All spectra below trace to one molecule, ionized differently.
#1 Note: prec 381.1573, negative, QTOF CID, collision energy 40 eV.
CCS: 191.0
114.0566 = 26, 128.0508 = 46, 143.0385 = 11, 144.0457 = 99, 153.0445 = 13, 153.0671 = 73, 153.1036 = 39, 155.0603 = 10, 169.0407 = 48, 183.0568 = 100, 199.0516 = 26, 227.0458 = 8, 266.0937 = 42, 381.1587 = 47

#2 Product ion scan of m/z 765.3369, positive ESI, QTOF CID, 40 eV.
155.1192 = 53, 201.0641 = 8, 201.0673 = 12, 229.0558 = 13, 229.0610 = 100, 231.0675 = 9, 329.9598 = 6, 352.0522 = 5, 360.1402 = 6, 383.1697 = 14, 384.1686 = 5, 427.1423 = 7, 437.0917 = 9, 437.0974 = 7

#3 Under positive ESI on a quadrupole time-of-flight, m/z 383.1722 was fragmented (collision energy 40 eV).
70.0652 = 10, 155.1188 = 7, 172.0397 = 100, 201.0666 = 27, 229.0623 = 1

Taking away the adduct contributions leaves 382.1646 from 381.1573 as [M-H]-, 382.1648 from 765.3369 as [2M+H]+, 382.1649 from 383.1722 as [M+H]+.
Q: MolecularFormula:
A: C20H22N4O4
Q: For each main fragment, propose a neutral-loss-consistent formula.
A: from the [2M+H]+ precursor, 229.0610 C12H9N2O3+; 201.0673 C11H9N2O2+; 155.1192 C8H15N2O+
Q: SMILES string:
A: O=C(NCC(=O)N1CCCC1C(=O)NC1CC1)c1cnc2ccccc2c1O
